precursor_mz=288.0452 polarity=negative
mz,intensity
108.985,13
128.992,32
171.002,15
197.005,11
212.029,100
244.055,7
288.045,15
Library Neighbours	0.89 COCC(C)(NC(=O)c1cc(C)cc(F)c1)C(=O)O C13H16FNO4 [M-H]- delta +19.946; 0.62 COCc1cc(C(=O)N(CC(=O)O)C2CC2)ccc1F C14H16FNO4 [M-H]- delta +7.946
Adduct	[M-H]-
Formula	C12H13ClFNO4
Precursor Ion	C12H12ClFNO4-
Groups	carboxylic acid; amide; methoxy; benzene ring; aryl fluoride; aryl chloride
Smiles	COCC(C)(NC(=O)c1ccc(Cl)c(F)c1)C(=O)O
Instrument	Bruker timsTOF Pro 2
Collision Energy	20/40/60 eV combined
